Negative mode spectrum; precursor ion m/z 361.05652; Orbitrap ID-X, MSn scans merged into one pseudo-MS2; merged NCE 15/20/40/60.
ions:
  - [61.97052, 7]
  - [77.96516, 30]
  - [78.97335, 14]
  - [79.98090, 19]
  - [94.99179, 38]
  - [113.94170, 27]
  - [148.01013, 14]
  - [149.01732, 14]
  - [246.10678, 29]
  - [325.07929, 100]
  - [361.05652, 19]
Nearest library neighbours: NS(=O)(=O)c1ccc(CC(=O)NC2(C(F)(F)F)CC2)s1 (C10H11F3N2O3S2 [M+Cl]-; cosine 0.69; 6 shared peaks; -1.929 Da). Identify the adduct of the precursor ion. [M+Cl]-. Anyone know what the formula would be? C13H18N4O2S2. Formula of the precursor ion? C13H18ClN4O2S2-. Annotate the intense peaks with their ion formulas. 325.07929 C13H17N4O2S2-; 94.99179 H3N2O2S-; 77.96516 NO2S-. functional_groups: sulfonamide; benzene ring; piperidine; thiazole. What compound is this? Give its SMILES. O=S(N)(=O)NCC1CCCN(c2nc3ccccc3s2)C1.
